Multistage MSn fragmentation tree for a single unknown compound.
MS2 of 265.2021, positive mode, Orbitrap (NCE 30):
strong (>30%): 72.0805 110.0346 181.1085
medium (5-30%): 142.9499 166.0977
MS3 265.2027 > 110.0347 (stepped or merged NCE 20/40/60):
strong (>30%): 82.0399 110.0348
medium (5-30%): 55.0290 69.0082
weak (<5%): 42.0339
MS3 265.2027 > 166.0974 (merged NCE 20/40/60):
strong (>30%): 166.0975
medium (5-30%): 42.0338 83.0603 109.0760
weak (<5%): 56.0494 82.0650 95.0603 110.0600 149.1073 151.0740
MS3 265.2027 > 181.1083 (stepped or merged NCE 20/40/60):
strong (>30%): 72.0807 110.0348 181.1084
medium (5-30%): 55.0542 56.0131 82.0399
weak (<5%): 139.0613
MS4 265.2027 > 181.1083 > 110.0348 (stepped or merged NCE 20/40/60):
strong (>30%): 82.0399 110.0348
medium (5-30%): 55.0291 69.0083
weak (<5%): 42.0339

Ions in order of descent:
C14H25N4O+ -(C10H21N)-> C4H4N3O+
C14H25N4O+ -(C6H12)-> C8H13N4O+ -(C4H9N)-> C4H4N3O+
Which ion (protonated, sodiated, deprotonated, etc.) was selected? [M+H]+
Molecular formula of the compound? C14H24N4O
Compound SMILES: c1cnn(C(C)CC(C)C)c1NC(=O)N1CC(C)C1
